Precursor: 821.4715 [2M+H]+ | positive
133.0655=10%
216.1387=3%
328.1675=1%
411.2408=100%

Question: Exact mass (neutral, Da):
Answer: 410.2318
Question: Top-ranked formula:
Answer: C23H30N4O3
Question: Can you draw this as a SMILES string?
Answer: OC1CCN(c2cnn(C3CCCN(C(=O)c4ccccc4CC)C3)c(=O)c2)CC1
Question: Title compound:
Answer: 2-[1-(2-ethylbenzoyl)piperidin-3-yl]-5-(4-hydroxypiperidin-1-yl)-2,3-dihydropyridazin-3-one
Question: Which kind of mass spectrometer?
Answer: Bruker timsTOF Pro 2
Question: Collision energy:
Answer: stepped 20/40/60 eV
Question: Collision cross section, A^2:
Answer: 285.4
